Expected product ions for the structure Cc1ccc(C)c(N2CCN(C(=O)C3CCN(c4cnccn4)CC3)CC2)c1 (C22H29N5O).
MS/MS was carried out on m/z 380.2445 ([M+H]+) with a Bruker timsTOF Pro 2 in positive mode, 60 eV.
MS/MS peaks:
79.0299 129
107.0606 66
108.0560 999
134.0720 386
146.0720 75
148.1129 143
162.1031 252
172.0874 88
Ion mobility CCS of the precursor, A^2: 202.1
